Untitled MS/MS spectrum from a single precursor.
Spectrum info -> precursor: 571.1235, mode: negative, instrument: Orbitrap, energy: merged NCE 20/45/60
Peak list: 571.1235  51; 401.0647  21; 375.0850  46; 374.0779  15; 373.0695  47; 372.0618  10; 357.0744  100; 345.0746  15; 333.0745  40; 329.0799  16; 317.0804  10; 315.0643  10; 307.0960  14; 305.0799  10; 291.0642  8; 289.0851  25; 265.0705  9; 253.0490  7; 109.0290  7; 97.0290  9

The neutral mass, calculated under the [M-H]- assumption, is 571.1235 + 1.0073 = 572.1308 Da.
413 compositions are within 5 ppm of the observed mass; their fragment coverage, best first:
C30H19F3N4O5 0.0 ppm, 100%
C25H25N4O10P -0.1 ppm, 100%
C31H24O11 -1.9 ppm, 100%
Equal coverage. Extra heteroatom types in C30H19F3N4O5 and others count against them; C31H24O11 stands (-1.9 ppm, RDBE 20).
Identify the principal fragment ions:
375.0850 C22H15O6-, loss of C9H8O5
373.0695 C22H13O6-, loss of C9H10O5
357.0744 C22H13O5-, loss of C9H10O6
333.0745 C20H13O5-, loss of C11H10O6
289.0851 C19H13O3-, loss of C12H10O8
Portions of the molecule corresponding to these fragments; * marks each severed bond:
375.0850 *Oc1cc2c(c(O)c1*)C1C=CC3(C2)C(=O)c2cc(C)cc(O)c2C(O)=C3C1=O
373.0695 *Oc1cc2c(c(O)c1*)C1C=CC3(C2)C(=O)c2cc(C)cc(O)c2C(O)=C3C1=O
357.0744 *c1cc2c(c(O)c1*)C1C=CC3(C2)C(=O)c2cc(C)cc(O)c2C(O)=C3C1=O
We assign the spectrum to Xanthoquinodin A1, formula C31H24O11, SMILES COC(=O)C12Oc3cc4c(c(O)c3C(O)=C1C(=O)CCC2O)C1C=CC2(C4)C(=O)c3cc(C)cc(O)c3C(O)=C2C1=O.
Class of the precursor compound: 1-benzopyrans
